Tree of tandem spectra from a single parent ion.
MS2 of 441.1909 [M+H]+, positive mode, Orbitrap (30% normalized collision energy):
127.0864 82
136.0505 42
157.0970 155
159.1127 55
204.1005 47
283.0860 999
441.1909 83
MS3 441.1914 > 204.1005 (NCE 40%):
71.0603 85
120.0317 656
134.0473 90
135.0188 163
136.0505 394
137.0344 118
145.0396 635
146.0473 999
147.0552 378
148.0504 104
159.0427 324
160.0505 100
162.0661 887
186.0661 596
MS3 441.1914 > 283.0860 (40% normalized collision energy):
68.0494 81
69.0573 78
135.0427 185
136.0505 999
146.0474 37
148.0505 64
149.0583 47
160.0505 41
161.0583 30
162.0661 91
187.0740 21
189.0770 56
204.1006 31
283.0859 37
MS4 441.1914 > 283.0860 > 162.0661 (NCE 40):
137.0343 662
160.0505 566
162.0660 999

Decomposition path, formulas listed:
C18H29N6O5S+ -(C8H17N2O4S)-> C10H12N4O+
C18H29N6O5S+ -(C7H14N2O2)-> C11H15N4O3S+ -(C3H7NO2S)-> C8H8N3O+
{"formula": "C18H28N6O5S", "smiles": "COCCN1CCN(C(=O)Nc2ccc(N3CCN(S(C)(=O)=O)CC3)nc2)CC1=O"}
